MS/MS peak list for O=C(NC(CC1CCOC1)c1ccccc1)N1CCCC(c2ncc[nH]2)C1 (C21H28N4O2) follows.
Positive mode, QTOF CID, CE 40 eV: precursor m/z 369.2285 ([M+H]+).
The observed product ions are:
strong (>30%): 178.098 [C9H12N3O+] 129.070 [C10H9+]
medium (5-30%): 195.125 [C9H15N4O+] 157.102 [C12H13+] 152.119 [C8H14N3+] 142.078 [C11H10+] 131.086 [C10H11+] 123.092 [C7H11N2+] 115.055 [C9H7+] 95.061 [C5H7N2+]
weak (<5%): 135.092 [C8H11N2+] 128.062 [C10H8+] 91.055 [C7H7+]
